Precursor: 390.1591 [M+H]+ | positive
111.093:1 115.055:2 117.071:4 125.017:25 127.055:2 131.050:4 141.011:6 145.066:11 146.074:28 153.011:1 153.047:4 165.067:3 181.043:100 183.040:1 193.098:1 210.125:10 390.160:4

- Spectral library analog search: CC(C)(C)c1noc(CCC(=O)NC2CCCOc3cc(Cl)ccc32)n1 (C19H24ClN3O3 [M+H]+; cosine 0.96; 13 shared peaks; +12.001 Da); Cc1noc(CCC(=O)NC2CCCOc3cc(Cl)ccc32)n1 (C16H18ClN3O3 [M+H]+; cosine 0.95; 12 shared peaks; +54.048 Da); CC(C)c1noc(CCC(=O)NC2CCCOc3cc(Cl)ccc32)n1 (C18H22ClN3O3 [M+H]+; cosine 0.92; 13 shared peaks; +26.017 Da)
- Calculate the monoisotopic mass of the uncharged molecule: 389.1506
- Formula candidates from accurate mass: C20H24ClN3O3 (+3.1 ppm), C10H22ClF2N9O3 (+4.1 ppm), C23H20FN3O2 (-5.5 ppm), C14H22F2N7O2P (-5.8 ppm), C14H31NO7S2 (-6.1 ppm); 104 CHNOPSFCl formulas within 10 ppm
- Composition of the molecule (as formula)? C20H24ClN3O3
- Assigned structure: O=C(CCc1nc(C2CCCC2)no1)NC1CCCOc2cc(Cl)ccc21
- Instrument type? Bruker timsTOF Pro 2
- Which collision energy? 20/40/60 eV combined
- Collision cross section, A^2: 200.9
